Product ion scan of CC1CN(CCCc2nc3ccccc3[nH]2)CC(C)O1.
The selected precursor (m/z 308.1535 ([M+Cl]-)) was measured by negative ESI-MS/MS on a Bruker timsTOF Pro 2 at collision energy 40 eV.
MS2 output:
130.0531 21 C8H6N2-
157.0769 36 C10H9N2-
228.1512 12 C14H18N3-
272.1769 100 C16H22N3O-
